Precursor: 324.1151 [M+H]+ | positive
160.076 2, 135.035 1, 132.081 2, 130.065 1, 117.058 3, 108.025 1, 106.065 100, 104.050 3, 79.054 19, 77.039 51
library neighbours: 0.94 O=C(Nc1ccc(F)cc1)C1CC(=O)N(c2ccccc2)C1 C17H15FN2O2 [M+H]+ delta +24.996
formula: C18H14FN3O2
fragments: 106.065 C7H8N+, 79.054 C6H7+, 77.039 C6H5+
smiles: C1(=O)CC(C(=O)Nc2cc(C#N)ccc2F)CN1c1ccccc1
instrument: Bruker timsTOF Pro 2
collision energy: 60 eV
ccs: 182.5
